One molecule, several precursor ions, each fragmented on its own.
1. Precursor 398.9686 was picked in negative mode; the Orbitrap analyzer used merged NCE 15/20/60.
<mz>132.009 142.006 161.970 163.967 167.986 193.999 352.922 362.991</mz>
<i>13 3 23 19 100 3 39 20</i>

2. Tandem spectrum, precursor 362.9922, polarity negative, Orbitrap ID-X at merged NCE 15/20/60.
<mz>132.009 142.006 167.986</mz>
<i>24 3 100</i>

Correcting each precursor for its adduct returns 363.9992 from 398.9686 as [M+Cl]-; 363.9995 from 362.9922 as [M-H]-.
Formula	C14H9Cl2F3N2O2
Fragments	from the [M-H]- precursor, 167.986 C7H3ClNO2-; 132.009 C7H2NO2-
Class	Benzene and substituted derivatives / N-phenylureas
Smiles	c1(NC(=O)Nc2cc(C(F)(F)F)ccc2Cl)cc(Cl)ccc1O
